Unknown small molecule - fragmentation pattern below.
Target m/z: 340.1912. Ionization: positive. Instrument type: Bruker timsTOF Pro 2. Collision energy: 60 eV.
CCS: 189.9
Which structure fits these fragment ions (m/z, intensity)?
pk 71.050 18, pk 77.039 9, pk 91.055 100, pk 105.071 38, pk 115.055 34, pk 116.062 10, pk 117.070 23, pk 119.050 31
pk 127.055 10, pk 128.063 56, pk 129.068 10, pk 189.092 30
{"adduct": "[M+H]+", "precursor_ion": "C21H26NO3+", "diagnostic_ions": "91.055 = benzyl/tropylium; 77.039 = phenyl", "formula": "C21H25NO3", "smiles": "CC(C)c1ccc(O)c(NC(=O)c2cccc(C3CCCOC3)c2)c1"}
